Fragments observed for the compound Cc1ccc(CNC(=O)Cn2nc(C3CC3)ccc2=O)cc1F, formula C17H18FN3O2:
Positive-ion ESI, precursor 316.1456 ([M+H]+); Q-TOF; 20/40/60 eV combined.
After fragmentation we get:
149.0718 100
177.0671 93 C9H9N2O2+
121.0548 24
123.0615 17 C8H8F+
93.0584 12
92.0510 6
120.0456 6
77.0401 5
94.0659 5
103.0553 3
